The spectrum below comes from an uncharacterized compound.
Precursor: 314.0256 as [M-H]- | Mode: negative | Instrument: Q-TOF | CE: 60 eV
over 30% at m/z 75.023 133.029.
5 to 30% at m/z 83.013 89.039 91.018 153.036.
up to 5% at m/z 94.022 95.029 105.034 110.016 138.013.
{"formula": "C11H10FN3O5S", "smiles": "COC(=O)c1ccc(S(=O)(=O)Nc2noc(C)n2)c(F)c1"}
